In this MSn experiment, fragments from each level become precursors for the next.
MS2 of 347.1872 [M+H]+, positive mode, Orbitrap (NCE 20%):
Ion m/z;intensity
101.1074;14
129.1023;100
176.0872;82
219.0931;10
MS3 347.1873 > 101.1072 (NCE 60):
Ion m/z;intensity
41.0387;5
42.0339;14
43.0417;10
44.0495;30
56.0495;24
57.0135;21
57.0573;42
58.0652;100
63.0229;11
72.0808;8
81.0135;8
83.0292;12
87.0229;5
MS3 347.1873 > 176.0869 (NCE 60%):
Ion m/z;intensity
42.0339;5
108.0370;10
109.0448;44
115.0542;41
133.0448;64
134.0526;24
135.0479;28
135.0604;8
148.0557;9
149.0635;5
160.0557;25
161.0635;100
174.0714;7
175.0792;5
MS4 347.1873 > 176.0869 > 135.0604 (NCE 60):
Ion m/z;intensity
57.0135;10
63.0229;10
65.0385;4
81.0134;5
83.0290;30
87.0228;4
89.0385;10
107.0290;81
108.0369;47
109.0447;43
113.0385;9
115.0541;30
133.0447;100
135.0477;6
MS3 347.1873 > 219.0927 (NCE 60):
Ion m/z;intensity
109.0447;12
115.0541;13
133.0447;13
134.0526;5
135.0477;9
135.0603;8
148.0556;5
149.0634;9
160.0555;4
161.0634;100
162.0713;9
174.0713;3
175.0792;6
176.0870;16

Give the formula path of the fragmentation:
C18H24FN4O2+ -(C13H11FN2O2)-> C5H13N2+
C18H24FN4O2+ -(C7H13N3O2)-> C11H11FN+ -(C2H3N)-> C9H8F+
C18H24FN4O2+ -(C6H12N2O)-> C12H12FN2O+
1. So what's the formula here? C18H23FN4O2
2. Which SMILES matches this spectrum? CC1CN(C(=O)NCCc2cn(C)c3cc(F)ccc23)CC(=O)N1C
